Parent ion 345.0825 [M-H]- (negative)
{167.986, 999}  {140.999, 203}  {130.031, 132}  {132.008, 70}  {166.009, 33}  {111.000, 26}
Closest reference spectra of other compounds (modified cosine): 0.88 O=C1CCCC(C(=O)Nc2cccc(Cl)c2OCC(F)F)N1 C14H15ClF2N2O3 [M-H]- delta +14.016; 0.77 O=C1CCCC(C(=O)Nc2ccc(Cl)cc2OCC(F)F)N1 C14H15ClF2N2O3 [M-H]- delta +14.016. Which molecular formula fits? C15H17ClF2N2O3. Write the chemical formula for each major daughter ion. 167.986 C7H3ClNO2-, 132.008 C7H2NO2-. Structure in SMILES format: O=C(CC1CCCC(=O)N1)Nc1cccc(Cl)c1OCC(F)F. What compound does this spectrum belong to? N-[3-chloro-2-(2,2-difluoroethoxy)phenyl]-2-(6-oxopiperidin-2-yl)acetamide. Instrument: Bruker timsTOF Pro 2. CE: 60 eV. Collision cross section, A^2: 176.9.
